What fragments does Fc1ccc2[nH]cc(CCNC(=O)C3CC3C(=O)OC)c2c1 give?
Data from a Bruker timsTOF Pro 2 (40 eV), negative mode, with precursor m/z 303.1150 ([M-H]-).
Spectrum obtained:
Large [30-100%]	110.025, 142.051 [C6H8NO3-]
Medium [5-30%]	84.046 [C4H6NO-], 134.040 [C8H5FN-], 146.040 [C9H5FN-], 147.048, 148.057 [C9H7FN-], 160.058 [C10H7FN-]
Small [0-5%]	82.030 [C4H4NO-]
